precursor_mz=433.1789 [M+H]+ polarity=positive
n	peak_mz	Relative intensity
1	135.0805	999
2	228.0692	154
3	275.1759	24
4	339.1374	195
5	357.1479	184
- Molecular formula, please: C22H28N2O5S
- Major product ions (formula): 357.1479 C16H25N2O5S+; 339.1374 C16H23N2O4S+; 135.0805 C9H11O+
- Enter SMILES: COc1ccc(CCS(=O)(=O)NCC2CCN(C(=O)Oc3ccccc3)CC2)cc1
- Instrument: Orbitrap ID-X
- Energy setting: NCE 20%
